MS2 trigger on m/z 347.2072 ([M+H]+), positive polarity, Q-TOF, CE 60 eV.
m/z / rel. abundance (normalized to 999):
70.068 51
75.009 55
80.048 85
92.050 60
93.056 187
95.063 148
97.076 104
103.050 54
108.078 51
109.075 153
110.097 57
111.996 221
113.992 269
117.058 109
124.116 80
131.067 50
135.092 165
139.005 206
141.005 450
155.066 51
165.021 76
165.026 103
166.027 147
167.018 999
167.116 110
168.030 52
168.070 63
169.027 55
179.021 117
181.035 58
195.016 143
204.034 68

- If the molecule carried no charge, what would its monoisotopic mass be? 346.2005
- Looking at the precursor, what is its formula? C18H27N4O3+
- Product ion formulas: 167.116 C9H15N2O+, 135.092 C8H11N2+, 109.075 C6H9N2+, 97.076 C5H9N2+, 80.048 C5H6N+
- Assign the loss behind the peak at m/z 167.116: C9H12N2O2
- Identify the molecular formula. C18H26N4O3
- Candidate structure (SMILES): CN(C)CCN1CCC(CNC(=O)c2cc(-c3ccco3)on2)CC1
